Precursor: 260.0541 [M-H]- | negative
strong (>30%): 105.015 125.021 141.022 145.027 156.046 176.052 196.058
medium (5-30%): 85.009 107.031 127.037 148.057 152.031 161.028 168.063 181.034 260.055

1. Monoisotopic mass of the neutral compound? 261.0613
2. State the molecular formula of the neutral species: C11H10F3NO3
3. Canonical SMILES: CC(NC(=O)c1cc(C(F)F)ccc1F)C(=O)O
4. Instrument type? Bruker timsTOF Pro 2
5. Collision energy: stepped 20/40/60 eV
6. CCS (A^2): 157.9
